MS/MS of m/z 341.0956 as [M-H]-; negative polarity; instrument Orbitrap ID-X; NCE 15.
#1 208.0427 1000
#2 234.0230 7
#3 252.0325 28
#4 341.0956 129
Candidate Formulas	C12H19N6O2PS (+0.3 ppm), C12H20ClF5O3 (+2.2 ppm), C18H18N2O3S (-2.7 ppm), C12H23ClN2O5S (+3.7 ppm), C14H21ClF2O5 (-4.9 ppm); 46 CHNOPSFCl formulas within 5 ppm
Formula	C18H18N2O3S
Fragments	208.0427 C10H10NO2S-
Smiles	Cc1ccc(NC(=O)CS(=O)(=O)c2cn(C)c3ccccc23)cc1
